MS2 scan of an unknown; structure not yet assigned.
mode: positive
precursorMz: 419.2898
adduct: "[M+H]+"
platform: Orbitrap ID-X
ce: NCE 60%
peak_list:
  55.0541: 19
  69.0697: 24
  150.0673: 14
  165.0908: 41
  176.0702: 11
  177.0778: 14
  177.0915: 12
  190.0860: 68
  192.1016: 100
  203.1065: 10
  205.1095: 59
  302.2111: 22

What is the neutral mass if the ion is [M+H]+? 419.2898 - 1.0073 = 418.2825 Da.
Formula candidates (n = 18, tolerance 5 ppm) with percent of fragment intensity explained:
C18H39N6O3P +1.0 ppm, 34%
C24H38N2O4 -1.5 ppm, 97%
C17H35FN8O3 +2.2 ppm, 49%
C17H38N8O2S -3.2 ppm, 34%
C20H34N8O2 +4.9 ppm, 97%
In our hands C24H38N2O4 and C20H34N8O2 covered the product ions equally; we went with C24H38N2O4 (-1.5 ppm, RDBE 7).
Major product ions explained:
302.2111 C19H28NO2+, loss of C5H11NO2
205.1095 C12H15NO2+, loss of C12H24NO2
192.1016 C11H14NO2+, loss of C13H25NO2
190.0860 C11H12NO2+, loss of C13H27NO2
177.0778 C10H11NO2+, loss of C14H28NO2
165.0908 C10H13O2+, loss of C14H26N2O2
150.0673 C9H10O2+, loss of C15H29N2O2
69.0697 C5H9+, loss of C19H30N2O4
55.0541 C4H7+, loss of C20H32N2O4
Parts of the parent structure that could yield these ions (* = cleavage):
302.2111 *C1CC2c3cc(OC)c(OC)cc3CCN2CC1CC(C)C
192.1016 *C1c2cc(OC)c(OC)cc2CCN1*
190.0860 *C1c2cc(OC)c(OC)cc2CCN1*
165.0908 *CCc1cc(OC)c(OC)cc1*
Chemical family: Carboxylic acids and derivatives
Thus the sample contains Valbenazine (C24H38N2O4), drawn as COc1cc2c(cc1OC)C1CC(OC(=O)C(N)C(C)C)C(CC(C)C)CN1CC2.
